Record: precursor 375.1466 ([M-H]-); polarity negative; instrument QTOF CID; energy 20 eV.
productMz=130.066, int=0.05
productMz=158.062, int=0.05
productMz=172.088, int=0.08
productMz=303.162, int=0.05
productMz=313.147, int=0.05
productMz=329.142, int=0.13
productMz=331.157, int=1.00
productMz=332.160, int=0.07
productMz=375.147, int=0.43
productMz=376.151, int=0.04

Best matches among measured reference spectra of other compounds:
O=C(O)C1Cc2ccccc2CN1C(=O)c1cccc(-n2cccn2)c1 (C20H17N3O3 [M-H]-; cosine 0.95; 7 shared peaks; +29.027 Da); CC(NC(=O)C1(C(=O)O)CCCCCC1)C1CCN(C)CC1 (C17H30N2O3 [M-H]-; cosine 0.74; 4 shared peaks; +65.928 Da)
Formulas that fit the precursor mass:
C10H25FN6O6S (-0.4 ppm), C21H20N4O3 (+0.9 ppm), C17H24F3N2O2P (+3.0 ppm), C14H25FN6OS2 (+6.2 ppm); 101 CHNOPSFCl formulas within 10 ppm
Give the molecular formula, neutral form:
C21H20N4O3
Which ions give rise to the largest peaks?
331.157 C20H19N4O-, 329.142 C20H17N4O-, 313.147 C20H17N4-, 303.162 C19H19N4-, 172.088 C10H10N3-
What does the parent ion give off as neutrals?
CO2 (carbon dioxide) to 331.157, CH2O2 (formic acid (or H2O + CO)) to 329.142
Identify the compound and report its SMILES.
Cc1nc(C)n(-c2ccc(C(=O)N3Cc4ccccc4CC3C(=O)O)cc2)n1
